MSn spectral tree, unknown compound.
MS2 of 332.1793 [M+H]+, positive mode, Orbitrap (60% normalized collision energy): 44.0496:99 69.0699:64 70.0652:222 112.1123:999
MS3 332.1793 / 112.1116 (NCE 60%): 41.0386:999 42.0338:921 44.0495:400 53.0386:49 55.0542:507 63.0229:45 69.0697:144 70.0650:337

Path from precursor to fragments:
C18H26N3OS+, minus C11H12N2OS gives C7H14N+
Formula: C18H25N3OS
Smiles: CC1CCN(CC(=O)Nc2sc3c(c2C#N)C(C)CCC3)CC1
